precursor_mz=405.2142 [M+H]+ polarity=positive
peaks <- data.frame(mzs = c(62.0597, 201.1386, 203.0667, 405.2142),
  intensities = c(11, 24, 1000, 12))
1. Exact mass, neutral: 404.2064
2. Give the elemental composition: C26H26F2N2
3. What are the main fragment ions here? 203.0667 C13H9F2+
4. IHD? 14
5. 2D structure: Fc1ccc(C(c2ccc(F)cc2)N2CCN(CC=Cc3ccccc3)CC2)cc1
6. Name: flunarizine
7. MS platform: Orbitrap ID-X
8. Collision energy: NCE 15%
